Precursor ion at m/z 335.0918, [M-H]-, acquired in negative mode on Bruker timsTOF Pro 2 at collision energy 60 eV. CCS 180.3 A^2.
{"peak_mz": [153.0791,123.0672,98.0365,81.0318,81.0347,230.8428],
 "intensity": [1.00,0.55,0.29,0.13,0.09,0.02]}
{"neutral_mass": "336.0989", "fragments": "123.0672 C5H7N4-, 98.0365 C3H4N3O-, 81.0347 C5H5O-", "formula": "C15H17ClN4O3", "rdbe": "9", "groups": "amide; methoxy; benzene ring; aryl chloride", "smiles": "COc1ccc(Cl)cc1CC(=O)NC1CCOC1c1ncn[nH]1"}
